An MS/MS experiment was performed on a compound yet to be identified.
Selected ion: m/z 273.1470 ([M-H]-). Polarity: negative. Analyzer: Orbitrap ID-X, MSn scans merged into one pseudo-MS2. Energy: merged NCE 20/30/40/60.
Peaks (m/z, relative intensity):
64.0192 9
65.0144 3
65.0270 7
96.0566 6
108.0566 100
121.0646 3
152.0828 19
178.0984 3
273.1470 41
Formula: C13H18N6O
Smiles: C1(c2n[nH]c(C)n2)CN(c2cc(C)nc(COC)n2)C1
